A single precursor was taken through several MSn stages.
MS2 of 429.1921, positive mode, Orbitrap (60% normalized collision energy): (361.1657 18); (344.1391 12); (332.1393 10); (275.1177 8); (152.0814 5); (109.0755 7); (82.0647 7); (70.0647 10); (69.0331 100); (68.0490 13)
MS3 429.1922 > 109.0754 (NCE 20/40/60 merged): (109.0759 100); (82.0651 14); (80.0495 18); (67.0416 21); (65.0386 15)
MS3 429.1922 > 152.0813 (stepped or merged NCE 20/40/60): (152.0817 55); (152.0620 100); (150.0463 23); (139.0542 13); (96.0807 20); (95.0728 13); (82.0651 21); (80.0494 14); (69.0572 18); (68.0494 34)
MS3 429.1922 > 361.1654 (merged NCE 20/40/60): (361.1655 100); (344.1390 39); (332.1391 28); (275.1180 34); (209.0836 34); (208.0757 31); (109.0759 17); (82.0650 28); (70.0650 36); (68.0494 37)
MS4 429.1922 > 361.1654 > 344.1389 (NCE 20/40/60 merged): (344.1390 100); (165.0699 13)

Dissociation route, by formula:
C25H25N4O3+ -(C18H15NO2)-> C7H10N3O+
C25H25N4O3+ -(C4H4O)-> C21H21N4O2+ -(H3N)-> C21H18N3O2+
Precursor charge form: [M+H]+. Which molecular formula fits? C25H24N4O3. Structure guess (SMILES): O=C(C1CC1)N1CCC(Cc2n[nH]c(=O)n2-c2ccc(-c3ccc4occc4c3)cc2)C1.
